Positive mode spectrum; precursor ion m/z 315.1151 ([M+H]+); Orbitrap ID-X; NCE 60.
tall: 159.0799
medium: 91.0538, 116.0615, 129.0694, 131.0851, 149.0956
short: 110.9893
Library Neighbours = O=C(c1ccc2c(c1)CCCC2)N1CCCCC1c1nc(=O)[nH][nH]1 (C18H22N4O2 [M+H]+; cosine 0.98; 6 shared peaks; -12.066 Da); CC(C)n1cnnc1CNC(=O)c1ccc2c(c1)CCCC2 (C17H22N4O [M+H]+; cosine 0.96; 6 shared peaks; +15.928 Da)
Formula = C17H18N2O2S
Fragments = 159.0799 C11H11O+, 131.0851 C10H11+, 91.0538 C7H7+
Smiles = CC(=O)c1sc(NC(=O)c2ccc3c(c2)CCCC3)nc1C
